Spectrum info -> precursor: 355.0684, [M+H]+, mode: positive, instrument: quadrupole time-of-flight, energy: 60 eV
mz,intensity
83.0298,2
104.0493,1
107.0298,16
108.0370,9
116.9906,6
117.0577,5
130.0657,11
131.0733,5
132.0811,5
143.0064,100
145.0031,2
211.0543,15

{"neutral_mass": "354.0605", "formula": "C16H16ClFN2O2S", "smiles": "NS(=O)(=O)c1ccc2c(c1)N(Cc1ccc(Cl)c(F)c1)CCC2", "name": "1-[(4-chloro-3-fluorophenyl)methyl]-1,2,3,4-tetrahydroquinoline-7-sulfonamide"}
